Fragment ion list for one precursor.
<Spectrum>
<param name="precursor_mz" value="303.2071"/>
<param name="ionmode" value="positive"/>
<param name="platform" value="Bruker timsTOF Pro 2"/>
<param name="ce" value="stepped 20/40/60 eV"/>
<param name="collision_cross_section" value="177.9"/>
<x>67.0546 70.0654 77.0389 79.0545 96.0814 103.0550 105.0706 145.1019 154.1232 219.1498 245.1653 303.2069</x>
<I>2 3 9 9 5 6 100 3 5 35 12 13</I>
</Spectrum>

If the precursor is [M+H]+, then M = 303.2071 - 1.0073 = 302.1998 Da.
Candidates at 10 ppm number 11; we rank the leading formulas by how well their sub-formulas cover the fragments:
C18H26N2O2 +1.3 ppm, 100%
C11H23FN8O +6.4 ppm, 95%
C11H26N8S -1.0 ppm, 68%
C16H25F3N2 +9.4 ppm, 68%
C13H27ClN6 +4.1 ppm, 35%
Formula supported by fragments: C18H26N2O2, +1.3 ppm, RDBE 7.
Assign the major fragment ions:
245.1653 C15H21N2O+, loss of C3H6O
219.1498 C13H19N2O+, loss of C5H8O
105.0706 C8H9+, loss of C10H18N2O2
103.0550 C8H7+, loss of C10H20N2O2
96.0814 C6H10N+, loss of C12H17NO2
79.0545 C6H7+, loss of C12H20N2O2
77.0389 C6H5+, loss of C12H22N2O2; phenyl
Cleaved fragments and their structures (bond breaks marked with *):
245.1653 *CC1(N(*)CC(=O)NCc2cccc(C)c2)CCC1
219.1498 *N(CC(=O)NCc1cccc(C)c1)C1CC1
105.0706 *Cc1cccc(C)c1
103.0550 *Cc1cccc(C)c1
It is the C18H26N2O2 compound drawn as c1c(C)cccc1CNC(=O)CN(C1CC1)C1(CO)CCC1.
